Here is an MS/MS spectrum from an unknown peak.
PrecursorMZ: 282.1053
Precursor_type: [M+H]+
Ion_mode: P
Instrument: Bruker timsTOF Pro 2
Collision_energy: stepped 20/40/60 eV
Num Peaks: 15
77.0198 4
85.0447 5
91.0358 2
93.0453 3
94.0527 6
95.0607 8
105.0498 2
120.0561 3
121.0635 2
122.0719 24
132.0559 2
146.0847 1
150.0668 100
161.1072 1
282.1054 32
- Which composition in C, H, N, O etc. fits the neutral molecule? C13H13F2N3O2
- Proposed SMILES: O=C1CN(C(=O)CC2CC(F)(F)C2)c2ccncc2N1
